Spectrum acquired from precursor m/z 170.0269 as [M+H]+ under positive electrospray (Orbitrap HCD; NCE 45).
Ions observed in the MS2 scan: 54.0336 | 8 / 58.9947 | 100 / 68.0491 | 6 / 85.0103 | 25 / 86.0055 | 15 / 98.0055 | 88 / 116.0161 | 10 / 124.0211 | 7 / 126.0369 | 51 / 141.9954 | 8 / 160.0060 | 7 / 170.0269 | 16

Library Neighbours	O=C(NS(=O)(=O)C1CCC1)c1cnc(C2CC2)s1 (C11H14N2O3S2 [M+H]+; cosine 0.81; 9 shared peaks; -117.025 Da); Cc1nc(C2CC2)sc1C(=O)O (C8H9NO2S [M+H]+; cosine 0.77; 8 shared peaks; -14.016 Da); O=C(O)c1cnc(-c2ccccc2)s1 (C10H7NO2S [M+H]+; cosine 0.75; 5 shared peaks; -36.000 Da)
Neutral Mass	169.0197
Formula	C7H7NO2S
Fragments	141.9954 C5H4NO2S+; 126.0369 C6H8NS+; 116.0161 C4H6NOS+; 98.0055 C4H4NS+; 86.0055 C3H4NS+
Smiles	c1(C2CC2)ncc(C(=O)O)s1
